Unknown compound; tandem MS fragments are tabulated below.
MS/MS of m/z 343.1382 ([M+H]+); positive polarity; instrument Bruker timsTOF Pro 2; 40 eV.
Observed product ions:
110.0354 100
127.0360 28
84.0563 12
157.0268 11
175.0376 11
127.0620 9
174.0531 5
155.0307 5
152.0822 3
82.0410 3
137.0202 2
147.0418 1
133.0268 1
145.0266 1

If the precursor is [M+H]+, then M = 343.1382 - 1.0073 = 342.1309 Da.
Accurate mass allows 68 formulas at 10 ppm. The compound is C15H17F3N4O2 (+1.6 ppm, 8 rings plus double bonds).
Formulas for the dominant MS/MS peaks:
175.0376 C8H6F3O+, loss of C7H12N4O
157.0268 C8H4F3+, loss of C7H14N4O2
127.0620 C4H7N4O+, loss of C11H11F3O
110.0354 C4H4N3O+, loss of C11H14F3NO
84.0563 C3H6N3+, loss of C12H12F3NO2
Fragment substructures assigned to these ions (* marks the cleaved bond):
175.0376 *C(CO)c1cc(F)c(F)c(F)c1
157.0268 *CC(*)c1cc(F)c(F)c(F)c1
127.0620 *NC(=O)Nc1ccnn1*
110.0354 *C(=O)Nc1ccnn1*
In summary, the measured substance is c1cc(NC(=O)NC(CO)c2cc(F)c(F)c(F)c2)n(C(C)C)n1, of composition C15H17F3N4O2.
